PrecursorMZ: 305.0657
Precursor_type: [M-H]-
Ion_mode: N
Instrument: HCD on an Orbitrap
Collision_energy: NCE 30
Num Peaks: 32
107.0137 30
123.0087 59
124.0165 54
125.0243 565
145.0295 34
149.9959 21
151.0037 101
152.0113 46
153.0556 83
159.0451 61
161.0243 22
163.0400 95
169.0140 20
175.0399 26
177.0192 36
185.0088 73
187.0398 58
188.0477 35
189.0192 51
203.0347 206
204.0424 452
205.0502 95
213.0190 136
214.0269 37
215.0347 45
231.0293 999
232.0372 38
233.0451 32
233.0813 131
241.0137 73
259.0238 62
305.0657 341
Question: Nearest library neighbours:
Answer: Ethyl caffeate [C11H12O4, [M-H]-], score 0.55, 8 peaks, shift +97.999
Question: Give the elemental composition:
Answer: C15H14O7
Question: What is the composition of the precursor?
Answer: C15H13O7-
Question: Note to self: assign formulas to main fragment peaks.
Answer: 231.0293 C12H7O5-, 204.0424 C11H8O4-, 125.0243 C6H5O3-
Question: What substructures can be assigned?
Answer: ester, ketone, phenol, benzene ring, furan
Question: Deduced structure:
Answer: C(=O)(OCC)c1ccc(CC(=O)c2ccc(O)c(O)c2O)o1
